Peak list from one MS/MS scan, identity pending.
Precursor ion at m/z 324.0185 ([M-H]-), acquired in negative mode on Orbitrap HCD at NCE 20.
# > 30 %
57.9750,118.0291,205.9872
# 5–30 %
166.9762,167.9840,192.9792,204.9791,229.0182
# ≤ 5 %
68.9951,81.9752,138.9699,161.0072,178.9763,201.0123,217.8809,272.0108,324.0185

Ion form [M-H]-; neutral M computed as 324.0185 + 1.0073 = 325.0258.
Of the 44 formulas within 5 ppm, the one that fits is C12H6F3N5OS (+3.9 ppm, RDBE 11).
Main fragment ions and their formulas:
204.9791 C5F3N4S-, loss of C7H5NO
192.9792 C4F3N4S-, loss of C8H5NO
118.0291 C7H4NO-, loss of C5HF3N4S
68.9951 CF3-, loss of C11H5N5OS
Portions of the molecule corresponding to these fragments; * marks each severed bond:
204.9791 *Cc1nn2c(C(F)(F)F)nnc2s1
192.9792 *c1nn2c(C(F)(F)F)nnc2s1
118.0291 *c1noc2ccccc12
68.9951 *C(F)(F)F
Verdict: FC(F)(F)c1nnc2sc(Cc3noc4ccccc34)nn12 (formula C12H6F3N5OS).
